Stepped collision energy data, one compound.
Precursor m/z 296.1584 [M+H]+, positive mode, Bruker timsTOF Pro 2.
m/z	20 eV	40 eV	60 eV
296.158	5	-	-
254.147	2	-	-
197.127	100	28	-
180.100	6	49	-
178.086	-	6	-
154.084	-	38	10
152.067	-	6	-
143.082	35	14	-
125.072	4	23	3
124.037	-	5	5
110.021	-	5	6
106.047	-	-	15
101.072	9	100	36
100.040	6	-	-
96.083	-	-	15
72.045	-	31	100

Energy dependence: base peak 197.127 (C8H16F3N2+) at low CE -> 72.045 (C3H6NO+) at high CE.
{"formula": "C12H20F3N3O2", "smiles": "CC(=O)NCC(=O)N1CCN(CC(F)(F)F)CC1(C)C"}
